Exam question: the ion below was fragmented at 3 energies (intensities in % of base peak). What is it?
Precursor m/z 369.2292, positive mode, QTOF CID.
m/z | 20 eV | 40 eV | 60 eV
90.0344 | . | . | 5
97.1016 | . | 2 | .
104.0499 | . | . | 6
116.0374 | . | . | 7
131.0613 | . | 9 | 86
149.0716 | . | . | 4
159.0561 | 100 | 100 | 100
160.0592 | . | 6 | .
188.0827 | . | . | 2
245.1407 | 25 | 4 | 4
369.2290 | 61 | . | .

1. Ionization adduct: [M+H]+
2. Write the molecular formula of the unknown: C21H28N4O2
3. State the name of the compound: 2-cyclohexyl-1-[4-(1-methyl-1H-1,3-benzodiazole-5-carbonyl)piperazin-1-yl]ethan-1-one
4. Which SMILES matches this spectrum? N1(C(=O)c2ccc3c(c2)ncn3C)CCN(C(=O)CC2CCCCC2)CC1
